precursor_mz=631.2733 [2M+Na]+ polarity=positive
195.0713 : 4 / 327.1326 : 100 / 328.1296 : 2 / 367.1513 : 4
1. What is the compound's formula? C16H20N2O4
2. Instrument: Bruker timsTOF Pro 2
3. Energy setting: 40 eV
4. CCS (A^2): 245.1
